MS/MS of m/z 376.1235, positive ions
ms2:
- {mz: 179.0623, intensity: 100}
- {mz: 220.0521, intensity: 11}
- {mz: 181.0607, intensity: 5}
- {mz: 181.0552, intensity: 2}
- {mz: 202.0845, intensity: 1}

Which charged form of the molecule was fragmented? [M+Na]+
Candidate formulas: C15H23N5OS2 (-0.3 ppm), C11H20FN5O7 (-1.1 ppm), C14H27NO5S2 (+3.4 ppm), C13H28N3O2PS2 (-5.0 ppm), C11H24Cl2F3N5 (-5.1 ppm); 66 CHNOPSFCl formulas within 10 ppm
Based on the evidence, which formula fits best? C15H23N5OS2
Any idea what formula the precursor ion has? C15H23N5NaOS2+
Fragment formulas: 220.0521 C8H11N3NaOS+; 179.0623 C7H12N2NaS+
Can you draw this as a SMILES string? CCC(CC)c1nnc(NC(=O)N(CC)CCc2nccs2)s1
Name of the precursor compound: 1-ethyl-3-[5-(pentan-3-yl)-1,3,4-thiadiazol-2-yl]-1-[2-(1,3-thiazol-2-yl)ethyl]urea
Instrument: Bruker timsTOF Pro 2
Energy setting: stepped 20/40/60 eV
Collision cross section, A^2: 195.0
